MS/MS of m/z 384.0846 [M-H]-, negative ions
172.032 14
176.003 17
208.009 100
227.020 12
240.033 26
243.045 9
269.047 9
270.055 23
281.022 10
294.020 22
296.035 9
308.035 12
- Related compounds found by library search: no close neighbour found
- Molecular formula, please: C16H15ClF3N5O
- Molecular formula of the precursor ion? C16H14ClF3N5O-
- Assign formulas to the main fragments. 281.022 C14H6ClN4O-; 270.055 C13H9ClN5-; 176.003 C8H3ClN3-
- Compound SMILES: c12cccc(Cl)c1nc(NC(=O)c1cc(C)nn1CC)n2CC(F)(F)F
- Name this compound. N-[4-chloro-1-(2,2,2-trifluoroethyl)-1H-1,3-benzodiazol-2-yl]-1-ethyl-3-methyl-1H-pyrazole-5-carboxamide
- Instrument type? Bruker timsTOF Pro 2
- CE: 60 eV
- CCS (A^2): 186.2
